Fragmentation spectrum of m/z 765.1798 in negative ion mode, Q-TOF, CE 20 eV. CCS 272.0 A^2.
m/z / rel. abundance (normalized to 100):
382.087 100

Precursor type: [2M-H]-. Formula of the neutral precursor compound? C19H17N3O4S. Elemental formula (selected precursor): C38H33N6O8S2-. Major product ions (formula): 382.087 C19H16N3O4S-.
